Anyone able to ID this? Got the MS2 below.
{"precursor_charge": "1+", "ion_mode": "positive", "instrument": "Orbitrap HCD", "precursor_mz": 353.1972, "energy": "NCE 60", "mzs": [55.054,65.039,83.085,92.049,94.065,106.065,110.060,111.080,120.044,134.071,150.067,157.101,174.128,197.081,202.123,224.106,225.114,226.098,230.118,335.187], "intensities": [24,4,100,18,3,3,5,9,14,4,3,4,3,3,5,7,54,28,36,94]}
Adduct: [M+H]+
Neutral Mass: 352.1899
Precursor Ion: C20H25N4O2+
Fragments: 335.187 C20H23N4O+, 230.118 C14H16NO2+, 226.098 C13H12N3O+, 225.114 C13H13N4+, 120.044 C7H6NO+, 92.049 C6H6N+, 83.085 C6H11+, 55.054 C4H7+
Neutral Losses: H2O (water) to 335.187
Formula: C20H24N4O2
Rdbe: 11
Groups: amide; benzene ring; pyrazole
Name: 3-cyclohexaneamido-N-{4H,5H,6H-pyrrolo[1,2-b]pyrazol-2-yl}benzamide
Smiles: O=C(Nc1cc2n(n1)CCC2)c1cccc(NC(=O)C2CCCCC2)c1
